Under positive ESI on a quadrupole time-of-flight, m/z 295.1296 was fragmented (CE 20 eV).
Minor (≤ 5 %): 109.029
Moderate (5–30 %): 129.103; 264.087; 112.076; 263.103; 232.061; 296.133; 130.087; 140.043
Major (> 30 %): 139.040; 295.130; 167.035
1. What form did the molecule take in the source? [M+H]+
2. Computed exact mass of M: 294.1216
3. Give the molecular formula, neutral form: C14H18N2O5
4. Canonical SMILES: COC(=O)Cc1occc1C(=O)NC1CCC(=O)N(C)C1
5. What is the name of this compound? methyl 2-{3-[(1-methyl-6-oxopiperidin-3-yl)carbamoyl]furan-2-yl}acetate
